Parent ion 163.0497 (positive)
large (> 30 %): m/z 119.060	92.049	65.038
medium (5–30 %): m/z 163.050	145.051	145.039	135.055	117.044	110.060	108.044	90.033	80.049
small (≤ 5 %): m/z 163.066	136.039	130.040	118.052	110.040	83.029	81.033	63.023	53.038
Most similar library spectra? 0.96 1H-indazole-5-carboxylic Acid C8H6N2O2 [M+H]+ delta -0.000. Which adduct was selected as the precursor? [M+H]+. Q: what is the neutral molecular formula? C8H6N2O2. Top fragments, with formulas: 145.039 C8H5N2O+, 135.055 C7H7N2O+, 119.060 C7H7N2+, 118.052 C7H6N2+, 117.044 C7H5N2+. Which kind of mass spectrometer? Orbitrap ID-X. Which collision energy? NCE 45%.
